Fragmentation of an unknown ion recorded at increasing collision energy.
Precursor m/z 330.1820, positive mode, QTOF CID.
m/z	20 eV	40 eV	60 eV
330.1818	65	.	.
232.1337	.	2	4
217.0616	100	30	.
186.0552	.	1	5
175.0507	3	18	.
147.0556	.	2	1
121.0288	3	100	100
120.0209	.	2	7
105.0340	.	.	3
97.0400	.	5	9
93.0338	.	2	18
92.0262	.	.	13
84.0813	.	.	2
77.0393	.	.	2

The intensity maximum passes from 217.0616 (C11H9N2O3+) at low energy to 121.0288 (C7H5O2+) at high energy.
Adduct: [M+H]+
Fragments: 217.0616 C11H9N2O3+, 175.0507 C9H7N2O2+, 121.0288 C7H5O2+, 93.0338 C6H5O+
Formula: C18H23N3O3
Smiles: CCC1CCCN(C(=O)c2ccccc2OCc2noc(C)n2)C1
